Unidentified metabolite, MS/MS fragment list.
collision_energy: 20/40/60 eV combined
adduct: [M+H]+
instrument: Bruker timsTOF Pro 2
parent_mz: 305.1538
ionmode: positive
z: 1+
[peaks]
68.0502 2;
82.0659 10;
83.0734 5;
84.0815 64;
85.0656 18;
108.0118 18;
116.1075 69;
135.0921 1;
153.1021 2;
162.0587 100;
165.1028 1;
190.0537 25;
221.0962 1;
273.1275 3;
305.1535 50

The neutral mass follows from [M+H]+ as 305.1538 - 1.0073 = 304.1465 Da.
Q: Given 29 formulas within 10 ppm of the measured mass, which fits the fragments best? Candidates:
C11H18F2N6O2 +2.0 ppm, 94%
C13H24N2O4S +2.8 ppm, 94%
C14H17FN6O +5.7 ppm, 94%
C8H22F2N6O2S -9.1 ppm, 75%
Fragment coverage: C13H24N2O4S equals C11H18F2N6O2. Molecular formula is C13H24N2O4S (+2.8 ppm, RDBE 3).
Peak-by-peak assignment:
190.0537 C7H12NO3S+, loss of C6H13NO
162.0587 C6H12NO2S+, loss of C7H13NO2
116.1075 C6H14NO+, loss of C7H11NO3S
108.0118 C2H6NO2S+, loss of C11H19NO2
84.0815 C5H10N+, loss of C8H15NO4S; tetrahydropyridinium (piperidine type)
Portions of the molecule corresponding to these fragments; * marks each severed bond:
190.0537 *C(=O)C1CCN(S(C)(=O)=O)CC1
162.0587 *C1CCN(S(C)(=O)=O)CC1
116.1075 *N(C)C1CC(OC)C1
Best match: COC1CC(N(C)C(=O)C2CCN(S(C)(=O)=O)CC2)C1 [C13H24N2O4S]
